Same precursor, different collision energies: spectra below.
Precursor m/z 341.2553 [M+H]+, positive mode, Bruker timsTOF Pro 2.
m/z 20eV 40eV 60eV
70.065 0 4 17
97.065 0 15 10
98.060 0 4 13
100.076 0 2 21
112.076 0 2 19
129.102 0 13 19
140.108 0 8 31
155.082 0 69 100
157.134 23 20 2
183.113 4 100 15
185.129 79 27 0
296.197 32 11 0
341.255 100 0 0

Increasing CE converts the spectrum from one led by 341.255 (C17H33N4O3+) to one led by 155.082 (C7H11N2O2+).
1. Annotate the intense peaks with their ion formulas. 296.197 C15H26N3O3+; 185.129 C9H17N2O2+; 183.113 C9H15N2O2+; 157.134 C8H17N2O+; 155.082 C7H11N2O2+; 140.108 C8H14NO+; 129.102 C6H13N2O+; 112.076 C6H10NO+
2. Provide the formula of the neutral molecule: C17H32N4O3
3. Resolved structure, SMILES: CN(C)C1(CNC(=O)N2CCC(N3CCOCC3)C2)CCOCC1
